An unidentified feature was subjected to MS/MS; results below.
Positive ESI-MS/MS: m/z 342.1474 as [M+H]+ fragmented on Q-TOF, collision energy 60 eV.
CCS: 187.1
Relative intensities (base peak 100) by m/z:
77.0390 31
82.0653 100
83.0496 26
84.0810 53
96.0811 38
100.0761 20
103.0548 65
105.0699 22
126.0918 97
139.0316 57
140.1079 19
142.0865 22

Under [M+H]+, neutral M equals 342.1474 - 1.0073 = 341.1401 Da.
Of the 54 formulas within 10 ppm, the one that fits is C17H24ClNO4 (+2.2 ppm, RDBE 6).
Peak-by-peak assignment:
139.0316 C8H8Cl+, loss of C9H17NO4
126.0918 C7H12NO+, loss of C10H13ClO3
105.0699 C8H9+, loss of C9H16ClNO4
103.0548 C8H7+, loss of C9H18ClNO4
96.0811 C6H10N+, loss of C11H15ClO4
84.0810 C5H10N+, loss of C12H15ClO4
83.0496 C5H7O+, loss of C12H18ClNO3
82.0653 C5H8N+, loss of C12H17ClO4
77.0390 C6H5+, loss of C11H20ClNO4; phenyl
Fragments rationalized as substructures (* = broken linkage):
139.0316 *c1cc(C)c(Cl)c(C)c1
126.0918 *CC1(COC)CCN(*)C1
105.0699 *c1cc(C)c(*)c(C)c1
103.0548 *c1cc(C)c(*)c(C)c1
Our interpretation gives 2-(4-chloro-3,5-dimethylphenoxy)-1-[3-(hydroxymethyl)-3-(methoxymethyl)pyrrolidin-1-yl]ethan-1-one (C17H24ClNO4): C(O)C1(COC)CCN(C(=O)COc2cc(C)c(Cl)c(C)c2)C1
